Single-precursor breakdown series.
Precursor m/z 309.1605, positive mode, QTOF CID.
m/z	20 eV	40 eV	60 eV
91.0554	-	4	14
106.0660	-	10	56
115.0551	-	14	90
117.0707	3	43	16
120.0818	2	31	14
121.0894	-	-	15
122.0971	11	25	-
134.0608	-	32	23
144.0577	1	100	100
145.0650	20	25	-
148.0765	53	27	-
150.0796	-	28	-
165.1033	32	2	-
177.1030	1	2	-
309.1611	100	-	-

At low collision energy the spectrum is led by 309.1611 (C19H21N2O2+); at high energy, 144.0577 (C10H8O+) takes over.
ADDUCT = [M+H]+
FRAGMENTS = 165.1033 C9H13N2O+; 150.0796 C8H10N2O+; 148.0765 C9H10NO+; 145.0650 C10H9O+; 144.0577 C10H8O+; 134.0608 C8H8NO+; 122.0971 C8H12N+; 121.0894 C8H11N+
FORMULA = C19H20N2O2
SMILES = CN(C)c1cccc(C(=O)NCCc2cc3ccccc3o2)c1
NAME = N-[2-(1-benzofuran-2-yl)ethyl]-3-(dimethylamino)benzamide
